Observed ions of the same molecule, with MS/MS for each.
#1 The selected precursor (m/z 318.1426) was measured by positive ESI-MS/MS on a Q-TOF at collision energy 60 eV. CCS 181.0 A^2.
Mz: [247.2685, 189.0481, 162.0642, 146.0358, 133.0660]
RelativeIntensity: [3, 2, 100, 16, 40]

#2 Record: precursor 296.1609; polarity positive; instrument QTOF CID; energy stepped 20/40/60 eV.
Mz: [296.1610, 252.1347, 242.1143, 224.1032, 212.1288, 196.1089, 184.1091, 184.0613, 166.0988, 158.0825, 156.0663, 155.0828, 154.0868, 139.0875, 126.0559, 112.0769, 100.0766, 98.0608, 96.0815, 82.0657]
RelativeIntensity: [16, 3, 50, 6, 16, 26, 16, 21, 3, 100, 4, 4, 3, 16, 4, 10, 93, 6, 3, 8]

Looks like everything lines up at 295.1534 from 318.1426 as [M+Na]+, 295.1536 from 296.1609 as [M+H]+ neutral.
Q: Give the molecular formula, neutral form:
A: C14H21N3O4
Q: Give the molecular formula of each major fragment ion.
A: from the [M+H]+ precursor, 242.1143 C10H16N3O4+, 196.1089 C9H14N3O2+, 158.0825 C7H12NO3+, 139.0875 C7H11N2O+, 100.0766 C5H10NO+
Q: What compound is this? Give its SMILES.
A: Cc1noc(C2C(C)OCCN2C(=O)COCC2CC2)n1
Q: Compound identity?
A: 2-(cyclopropylmethoxy)-1-[(2R,3S)-2-methyl-3-(3-methyl-1,2,4-oxadiazol-5-yl)morpholin-4-yl]ethan-1-one
